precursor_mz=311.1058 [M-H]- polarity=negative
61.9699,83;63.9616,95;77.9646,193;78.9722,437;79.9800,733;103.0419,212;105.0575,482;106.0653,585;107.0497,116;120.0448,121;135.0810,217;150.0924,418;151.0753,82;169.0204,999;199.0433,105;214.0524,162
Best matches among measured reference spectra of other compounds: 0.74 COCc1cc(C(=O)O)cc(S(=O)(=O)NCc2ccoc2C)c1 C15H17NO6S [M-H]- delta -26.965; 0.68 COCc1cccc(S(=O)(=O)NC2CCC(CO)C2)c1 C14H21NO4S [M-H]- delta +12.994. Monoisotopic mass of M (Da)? 312.1144. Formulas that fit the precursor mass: C12H22F2N2OS2 (-3.5 ppm), C14H20N2O4S (-4.2 ppm), C12H17ClN6O2 (+9.4 ppm), C12H25O5PS (-9.5 ppm); 51 CHNOPSFCl formulas within 10 ppm. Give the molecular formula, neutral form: C14H20N2O4S. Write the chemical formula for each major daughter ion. 169.0204 C7H7NO2S-, 79.9800 H2NO2S-, 78.9722 HNO2S-. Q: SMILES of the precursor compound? CCOCc1cccc(S(=O)(=O)NC2CC(=O)N(C)C2)c1. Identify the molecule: 3-(ethoxymethyl)-N-(1-methyl-5-oxopyrrolidin-3-yl)benzene-1-sulfonamide. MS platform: Bruker timsTOF Pro 2. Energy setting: 60 eV. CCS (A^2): 187.8.
